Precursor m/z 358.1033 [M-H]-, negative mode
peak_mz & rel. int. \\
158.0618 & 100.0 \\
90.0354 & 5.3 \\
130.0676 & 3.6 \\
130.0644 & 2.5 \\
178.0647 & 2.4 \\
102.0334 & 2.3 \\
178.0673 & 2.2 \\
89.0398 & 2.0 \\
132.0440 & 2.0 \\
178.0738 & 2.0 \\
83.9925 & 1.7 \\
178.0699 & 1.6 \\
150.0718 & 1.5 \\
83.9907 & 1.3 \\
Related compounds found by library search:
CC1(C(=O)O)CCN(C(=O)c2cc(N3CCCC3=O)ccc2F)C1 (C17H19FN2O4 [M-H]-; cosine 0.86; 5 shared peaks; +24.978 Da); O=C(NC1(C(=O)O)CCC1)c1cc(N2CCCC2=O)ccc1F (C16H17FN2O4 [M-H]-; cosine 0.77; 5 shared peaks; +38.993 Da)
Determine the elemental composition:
C18H18FN3O2S
Peak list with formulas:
90.0354 C6H4N-
What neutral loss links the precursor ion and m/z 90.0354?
C12H13FN2O2S
Substructures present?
amide; lactam; benzene ring; thiazole; aryl fluoride
Q: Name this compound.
N-[cyclopropyl(1,3-thiazol-2-yl)methyl]-2-fluoro-5-(2-oxopyrrolidin-1-yl)benzamide
Putative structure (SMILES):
O=C(NC(c1nccs1)C1CC1)c1cc(N2CCCC2=O)ccc1F
MS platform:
Bruker timsTOF Pro 2
Energy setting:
60 eV
CCS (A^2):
189.2
